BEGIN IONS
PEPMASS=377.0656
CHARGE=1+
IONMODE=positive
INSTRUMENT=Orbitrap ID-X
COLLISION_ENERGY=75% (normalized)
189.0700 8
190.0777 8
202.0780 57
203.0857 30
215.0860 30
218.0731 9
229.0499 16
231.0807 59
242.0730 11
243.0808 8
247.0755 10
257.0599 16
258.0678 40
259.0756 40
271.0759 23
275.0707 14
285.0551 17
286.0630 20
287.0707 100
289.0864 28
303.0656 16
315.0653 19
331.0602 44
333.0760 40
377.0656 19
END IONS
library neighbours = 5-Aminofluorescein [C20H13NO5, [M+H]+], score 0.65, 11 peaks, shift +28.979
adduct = [M+H]+
neutral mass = 376.0583
formula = C21H12O7
fragments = 331.0602 C20H11O5+; 287.0707 C19H11O3+; 258.0678 C18H10O2+
class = Organoheterocyclic compounds > Benzopyrans > 1-benzopyrans
smiles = O=C(O)c1ccc2c(c1)C1(OC2=O)c2ccc(O)cc2Oc2cc(O)ccc21
name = 6-Carboxyfluorescein
